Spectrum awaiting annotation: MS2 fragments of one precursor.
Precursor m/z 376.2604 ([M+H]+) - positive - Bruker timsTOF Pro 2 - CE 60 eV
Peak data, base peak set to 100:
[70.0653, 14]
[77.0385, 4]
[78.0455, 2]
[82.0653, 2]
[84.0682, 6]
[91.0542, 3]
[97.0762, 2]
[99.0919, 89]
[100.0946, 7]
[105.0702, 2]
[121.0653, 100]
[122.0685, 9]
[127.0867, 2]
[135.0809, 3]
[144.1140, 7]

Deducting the [M+H]+ adduct from the precursor gives 376.2604 - 1.0073 = 375.2531 Da.
There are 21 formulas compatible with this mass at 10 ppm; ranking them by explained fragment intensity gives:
C21H33N3O3 +2.5 ppm, 97%
C15H34N7O2P +5.2 ppm, 97%
C14H30FN9O2 +6.6 ppm, 97%
C17H29N9O +9.6 ppm, 94%
Equal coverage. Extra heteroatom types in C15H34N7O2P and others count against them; C21H33N3O3 stands (+2.5 ppm, RDBE 7).
Proposed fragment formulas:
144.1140 C6H14N3O+, loss of C15H20O2
121.0653 C8H9O+, loss of C13H25N3O2; methoxybenzyl
99.0919 C5H11N2+, loss of C16H23NO3
91.0542 C7H7+, loss of C14H27N3O3; benzyl/tropylium
84.0682 C4H8N2+, loss of C17H26NO3
77.0385 C6H5+, loss of C15H29N3O3; phenyl
70.0653 C4H8N+, loss of C17H26N2O3
It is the C21H33N3O3 compound drawn as CCC(C)(C)NC(=O)CN1CCN(C(=O)CCc2ccc(OC)cc2)CC1.
Alternative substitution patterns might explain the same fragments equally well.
